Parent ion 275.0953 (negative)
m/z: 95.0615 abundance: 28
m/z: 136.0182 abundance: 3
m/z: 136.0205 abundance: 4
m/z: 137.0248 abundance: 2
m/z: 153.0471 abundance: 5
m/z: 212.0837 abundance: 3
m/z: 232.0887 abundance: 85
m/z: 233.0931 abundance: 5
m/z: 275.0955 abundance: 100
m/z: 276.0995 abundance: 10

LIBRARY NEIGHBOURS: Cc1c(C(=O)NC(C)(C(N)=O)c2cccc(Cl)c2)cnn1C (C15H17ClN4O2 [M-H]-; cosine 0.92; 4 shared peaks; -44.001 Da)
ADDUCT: [M-H]-
NEUTRAL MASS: 276.1023
FORMULA: C13H13FN4O2
NEUTRAL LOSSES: CHNO (isocyanic acid) to 232.0887
GROUPS: amide, benzene ring, pyrazole, aryl fluoride
SMILES: Cc1c(C(=O)Nc2ccc(F)c(C(N)=O)c2)cnn1C
NAME: N-(3-carbamoyl-4-fluorophenyl)-1,5-dimethyl-1H-pyrazole-4-carboxamide
INSTRUMENT: Bruker timsTOF Pro 2
COLLISION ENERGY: 20/40/60 eV combined
CCS: 166.6
